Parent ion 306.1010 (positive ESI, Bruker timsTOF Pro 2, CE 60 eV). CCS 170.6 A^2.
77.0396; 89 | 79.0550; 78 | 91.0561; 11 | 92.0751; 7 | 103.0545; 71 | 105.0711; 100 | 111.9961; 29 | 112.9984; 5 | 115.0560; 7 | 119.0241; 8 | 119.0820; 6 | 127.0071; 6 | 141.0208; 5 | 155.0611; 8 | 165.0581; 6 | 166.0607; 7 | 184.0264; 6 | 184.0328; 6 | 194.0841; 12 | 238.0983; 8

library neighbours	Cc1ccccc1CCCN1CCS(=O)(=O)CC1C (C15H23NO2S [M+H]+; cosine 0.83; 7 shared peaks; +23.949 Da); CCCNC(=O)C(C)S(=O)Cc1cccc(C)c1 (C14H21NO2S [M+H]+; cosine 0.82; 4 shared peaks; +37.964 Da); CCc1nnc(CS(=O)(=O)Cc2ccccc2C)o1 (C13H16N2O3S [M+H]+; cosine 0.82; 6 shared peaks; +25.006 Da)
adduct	[M+H]+
candidate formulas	C15H16ClN3O2 (+2.0 ppm), C13H21ClNO3P (-3.4 ppm), C9H18ClF2N3O4 (-5.5 ppm); 50 CHNOPSFCl formulas within 10 ppm
formula	C15H16ClN3O2
precursor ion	C15H17ClN3O2+
fragments	194.0841 C13H10N2+, 119.0241 C6H3N2O+, 111.9961 C5H3ClN+, 105.0711 C8H9+, 103.0545 C8H7+, 91.0561 C7H7+, 79.0550 C6H7+, 77.0396 C6H5+
smiles	COCc1cccc(CNc2ncc(C(N)=O)cc2Cl)c1
